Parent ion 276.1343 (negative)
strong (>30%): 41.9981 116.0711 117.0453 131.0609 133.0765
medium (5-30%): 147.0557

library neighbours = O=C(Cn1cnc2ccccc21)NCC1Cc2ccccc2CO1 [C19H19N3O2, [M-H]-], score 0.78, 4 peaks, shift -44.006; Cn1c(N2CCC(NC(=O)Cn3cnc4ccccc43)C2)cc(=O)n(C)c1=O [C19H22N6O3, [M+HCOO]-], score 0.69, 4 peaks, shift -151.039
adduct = [M-H]-
neutral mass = 277.1426
formula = C14H19N3O3
diagnostic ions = 41.9981 = cyanate
groups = carboxylic acid; amide; pyrimidine
smiles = O=C(O)CCCCNC(=O)C1CCc2ncncc2C1
instrument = Orbitrap ID-X
collision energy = NCE 60%
